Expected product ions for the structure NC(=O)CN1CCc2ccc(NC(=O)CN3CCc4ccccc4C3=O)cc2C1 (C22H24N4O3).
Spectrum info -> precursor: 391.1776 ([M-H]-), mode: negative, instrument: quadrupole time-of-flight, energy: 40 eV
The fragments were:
+++, > 30 %:
142.066 [C10H8N-], 145.076 [C9H9N2-], 158.062 [C10H8NO-], 160.077 [C10H10NO-], 186.055 [C11H8NO2-], 187.087 [C11H11N2O-], 204.114 [C11H14N3O-], 391.179 [C22H23N4O3-]
Ion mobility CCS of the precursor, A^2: 209.5
